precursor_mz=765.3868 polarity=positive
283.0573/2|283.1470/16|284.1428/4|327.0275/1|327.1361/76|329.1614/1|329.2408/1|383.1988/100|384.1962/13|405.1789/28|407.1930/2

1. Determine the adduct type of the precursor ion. [2M+H]+
2. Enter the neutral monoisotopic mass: 382.1904
3. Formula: C19H27FN2O5
4. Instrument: Bruker timsTOF Pro 2
5. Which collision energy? 20 eV
6. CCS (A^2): 258.4
